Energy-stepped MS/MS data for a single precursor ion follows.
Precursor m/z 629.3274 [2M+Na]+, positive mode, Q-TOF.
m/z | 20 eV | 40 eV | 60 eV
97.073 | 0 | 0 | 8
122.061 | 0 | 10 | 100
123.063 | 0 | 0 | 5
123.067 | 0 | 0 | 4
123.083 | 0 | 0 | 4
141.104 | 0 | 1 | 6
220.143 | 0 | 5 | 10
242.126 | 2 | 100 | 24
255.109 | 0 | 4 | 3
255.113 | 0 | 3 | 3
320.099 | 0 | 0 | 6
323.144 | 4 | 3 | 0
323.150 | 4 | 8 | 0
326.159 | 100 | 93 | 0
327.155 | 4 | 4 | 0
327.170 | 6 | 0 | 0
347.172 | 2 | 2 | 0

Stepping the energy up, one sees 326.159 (C15H21N5NaO2+) lose its lead to 122.061 (C7H8NO+).
FRAGMENTS	326.159 C15H21N5NaO2+; 242.126 C12H17N3NaO+; 122.061 C7H8NO+
FORMULA	C15H21N5O2
SMILES	Cc1noc(C2CN(C(=O)c3ccc(C)n3C)CCN2C)n1
